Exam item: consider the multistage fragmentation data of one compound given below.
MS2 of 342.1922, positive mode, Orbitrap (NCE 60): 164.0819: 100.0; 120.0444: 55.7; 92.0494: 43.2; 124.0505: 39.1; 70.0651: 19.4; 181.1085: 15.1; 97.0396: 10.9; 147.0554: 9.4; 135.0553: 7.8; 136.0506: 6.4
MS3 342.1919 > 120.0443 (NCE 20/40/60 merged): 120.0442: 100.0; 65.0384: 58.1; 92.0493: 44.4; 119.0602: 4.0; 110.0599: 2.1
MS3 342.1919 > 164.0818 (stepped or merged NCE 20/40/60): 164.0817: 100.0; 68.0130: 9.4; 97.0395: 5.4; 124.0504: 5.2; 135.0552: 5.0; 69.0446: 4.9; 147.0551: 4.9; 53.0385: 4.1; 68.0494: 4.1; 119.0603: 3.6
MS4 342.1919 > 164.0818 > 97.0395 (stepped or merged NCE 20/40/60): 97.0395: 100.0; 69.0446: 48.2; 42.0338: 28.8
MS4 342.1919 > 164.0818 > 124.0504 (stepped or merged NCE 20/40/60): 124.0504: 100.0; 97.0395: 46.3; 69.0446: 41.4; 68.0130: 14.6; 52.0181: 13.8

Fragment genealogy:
C18H24N5O2+ -(C11H18N4O)-> C7H6NO+
C18H24N5O2+ -(C10H14N2O)-> C8H10N3O+ -(C4H5N)-> C4H5N2O+
C18H24N5O2+ -(C10H14N2O)-> C8H10N3O+ -(C3H4)-> C5H6N3O+
adduct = [M+H]+
formula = C18H23N5O2
name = N-[1-(3-PROPOXYPYRAZIN-2-YL)PYRROLIDIN-3-YL]-2-(PYRIDIN-3-YL)ACETAMIDE
smiles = CCCOc1nccnc1N1CCC(NC(=O)Cc2cccnc2)C1
